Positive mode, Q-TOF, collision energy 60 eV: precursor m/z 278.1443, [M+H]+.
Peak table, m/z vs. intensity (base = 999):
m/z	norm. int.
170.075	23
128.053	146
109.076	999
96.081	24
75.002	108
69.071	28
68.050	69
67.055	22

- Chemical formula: C13H19N5S
- Fragment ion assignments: 109.076 C6H9N2+
- 2D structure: Cc1nc(CNc2nc(C3CCCC3)ns2)[nH]c1C
